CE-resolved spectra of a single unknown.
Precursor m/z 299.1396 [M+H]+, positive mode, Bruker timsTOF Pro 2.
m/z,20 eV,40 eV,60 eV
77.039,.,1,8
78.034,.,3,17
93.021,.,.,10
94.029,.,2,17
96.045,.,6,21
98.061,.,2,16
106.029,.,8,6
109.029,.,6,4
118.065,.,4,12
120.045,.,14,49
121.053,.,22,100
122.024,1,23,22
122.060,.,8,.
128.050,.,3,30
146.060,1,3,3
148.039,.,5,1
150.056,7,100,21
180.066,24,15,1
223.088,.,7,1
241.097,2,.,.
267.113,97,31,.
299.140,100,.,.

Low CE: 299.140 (C17H19N2O3+) most intense. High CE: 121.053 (C7H7NO+) most intense.
Peak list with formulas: 267.113 C16H15N2O2+, 180.066 C9H10NO3+, 150.056 C8H8NO2+, 128.050 C9H6N+, 122.024 C6H4NO2+, 121.053 C7H7NO+, 120.045 C7H6NO+, 118.065 C8H8N+. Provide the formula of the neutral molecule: C17H18N2O3. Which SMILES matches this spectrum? COCCn1cc(C(=O)N2CCc3ccccc32)ccc1=O. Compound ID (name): 5-(2,3-dihydro-1H-indole-1-carbonyl)-1-(2-methoxyethyl)-1,2-dihydropyridin-2-one.
